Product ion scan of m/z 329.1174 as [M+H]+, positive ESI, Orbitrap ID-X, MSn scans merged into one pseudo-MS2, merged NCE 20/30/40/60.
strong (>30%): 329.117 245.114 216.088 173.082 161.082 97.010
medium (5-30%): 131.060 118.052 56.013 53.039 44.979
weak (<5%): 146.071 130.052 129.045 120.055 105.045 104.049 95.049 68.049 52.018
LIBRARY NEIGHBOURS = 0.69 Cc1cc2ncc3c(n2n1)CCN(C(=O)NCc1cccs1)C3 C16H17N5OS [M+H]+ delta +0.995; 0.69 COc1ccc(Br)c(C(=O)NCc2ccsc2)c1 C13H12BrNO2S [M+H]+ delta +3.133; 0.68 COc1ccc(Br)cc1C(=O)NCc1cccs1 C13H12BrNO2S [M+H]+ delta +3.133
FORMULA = C15H16N6OS
GROUPS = urea, thiophene, pyrazole
SMILES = Cn1nc(-c2cnccn2)cc1CNC(=O)NCc1cccs1
